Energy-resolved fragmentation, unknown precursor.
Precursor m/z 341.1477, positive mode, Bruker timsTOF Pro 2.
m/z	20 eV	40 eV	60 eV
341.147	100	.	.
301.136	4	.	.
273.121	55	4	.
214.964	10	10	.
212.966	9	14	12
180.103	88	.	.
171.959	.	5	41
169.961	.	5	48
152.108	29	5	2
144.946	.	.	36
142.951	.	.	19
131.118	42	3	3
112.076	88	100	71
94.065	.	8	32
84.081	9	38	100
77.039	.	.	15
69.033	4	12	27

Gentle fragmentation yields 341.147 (C17H20F3N2O2+) as the main ion, while stronger fragmentation makes 84.081 (C5H10N+) the main ion.
{"adduct": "[M+H]+", "fragments": "273.121 C13H16F3N2O+, 180.103 C10H14NO2+, 112.076 C6H10NO+, 94.065 C6H8N+, 84.081 C5H10N+, 77.039 C6H5+, 69.033 C4H5O+", "formula": "C17H19F3N2O2", "smiles": "O=C(Nc1ccccc1C(F)(F)F)C1CCN(C(=O)C2CC2)CC1"}
